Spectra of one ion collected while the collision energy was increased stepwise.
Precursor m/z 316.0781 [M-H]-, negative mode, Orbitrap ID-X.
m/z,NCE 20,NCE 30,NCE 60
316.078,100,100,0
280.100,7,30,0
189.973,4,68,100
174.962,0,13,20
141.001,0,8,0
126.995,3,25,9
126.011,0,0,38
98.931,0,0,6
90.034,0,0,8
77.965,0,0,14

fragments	280.100 C14H18NO3S-; 77.965 NO2S-
formula	C14H20ClNO3S
smiles	O=S(=O)(NCC(O)C1CCCCC1)c1ccccc1Cl
